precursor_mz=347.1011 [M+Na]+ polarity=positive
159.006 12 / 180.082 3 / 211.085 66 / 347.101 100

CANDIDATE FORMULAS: C11H22ClN4O3P (+0.2 ppm), C18H16N2O4 (+2.7 ppm), C18H19ClF2O (+8.1 ppm); 61 CHNOPSFCl formulas within 10 ppm
FORMULA: C18H16N2O4
PRECURSOR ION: C18H16N2NaO4+
SMILES: CC(NC(=O)c1ccc(O)cc1O)c1ncc(-c2ccccc2)o1
NAME: 2,4-dihydroxy-N-[1-(5-phenyl-1,3-oxazol-2-yl)ethyl]benzamide
INSTRUMENT: Bruker timsTOF Pro 2
COLLISION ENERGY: stepped 20/40/60 eV
CCS: 266.8
